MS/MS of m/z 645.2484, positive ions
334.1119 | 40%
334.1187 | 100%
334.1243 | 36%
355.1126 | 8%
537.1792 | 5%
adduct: [2M+Na]+
formula: C14H21N3O3S
instrument: Bruker timsTOF Pro 2
collision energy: 20 eV
ccs: 240.7
